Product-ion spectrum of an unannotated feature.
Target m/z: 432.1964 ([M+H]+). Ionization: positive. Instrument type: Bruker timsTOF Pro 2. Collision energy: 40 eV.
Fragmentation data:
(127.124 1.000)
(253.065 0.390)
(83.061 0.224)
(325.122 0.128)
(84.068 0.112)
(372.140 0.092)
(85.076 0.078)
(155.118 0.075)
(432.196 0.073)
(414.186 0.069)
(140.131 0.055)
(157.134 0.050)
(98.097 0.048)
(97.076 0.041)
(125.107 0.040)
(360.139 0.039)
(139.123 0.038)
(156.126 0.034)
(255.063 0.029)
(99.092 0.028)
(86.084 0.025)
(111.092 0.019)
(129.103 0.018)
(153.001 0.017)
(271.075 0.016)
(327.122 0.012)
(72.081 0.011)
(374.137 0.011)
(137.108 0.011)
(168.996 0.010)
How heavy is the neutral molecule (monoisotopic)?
431.1879
Parent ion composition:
C22H30N3O4S+
The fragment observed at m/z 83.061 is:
C4H7N2+
For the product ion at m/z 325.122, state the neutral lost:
C7H9N
Molecular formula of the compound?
C22H29N3O4S
In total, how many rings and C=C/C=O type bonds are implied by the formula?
10
Please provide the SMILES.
CCC(CO)N1CCN(S(=O)(=O)c2cccc(C(=O)N(C)c3ccccc3)c2)CC1
